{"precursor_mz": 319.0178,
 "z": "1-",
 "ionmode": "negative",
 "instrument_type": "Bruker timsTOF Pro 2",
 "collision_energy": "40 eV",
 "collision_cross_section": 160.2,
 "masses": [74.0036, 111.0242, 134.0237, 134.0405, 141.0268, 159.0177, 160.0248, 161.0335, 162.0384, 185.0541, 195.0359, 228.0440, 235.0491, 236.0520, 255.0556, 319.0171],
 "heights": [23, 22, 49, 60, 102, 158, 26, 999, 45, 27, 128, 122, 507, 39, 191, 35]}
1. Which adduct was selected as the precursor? [M-H]-
2. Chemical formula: C12H8F4N2O2S
3. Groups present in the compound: aniline nitrogen, sulfonamide, benzene ring, pyridine, trifluoromethyl, aryl fluoride
4. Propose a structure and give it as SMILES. c1(S(=O)(=O)Nc2cc(C(F)(F)F)ccn2)cccc(F)c1
